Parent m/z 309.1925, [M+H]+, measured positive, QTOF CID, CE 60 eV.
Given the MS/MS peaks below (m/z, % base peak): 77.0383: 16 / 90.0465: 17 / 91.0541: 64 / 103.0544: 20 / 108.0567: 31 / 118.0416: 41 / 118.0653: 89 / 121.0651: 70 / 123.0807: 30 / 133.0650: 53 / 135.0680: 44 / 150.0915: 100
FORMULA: C15H24N4O3
SMILES: COc1cccc(C(CNC(=O)CNC(=O)CN)N(C)C)c1
